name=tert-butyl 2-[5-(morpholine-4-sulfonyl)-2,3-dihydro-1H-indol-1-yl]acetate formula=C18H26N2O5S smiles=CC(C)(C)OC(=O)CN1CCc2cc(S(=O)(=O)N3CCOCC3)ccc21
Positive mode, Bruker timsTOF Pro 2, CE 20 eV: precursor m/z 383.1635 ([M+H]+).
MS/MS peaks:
+ [0-5%]:
327.102 [C14H19N2O5S+]
++ [5-30%]:
248.129 / 240.033 [C10H10NO4S+] / 192.066 / 176.071 [C10H10NO2+]
+++ [30-100%]:
296.096 [C14H18NO4S+] / 232.134 [C14H18NO2+]
CCS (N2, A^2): 196.1
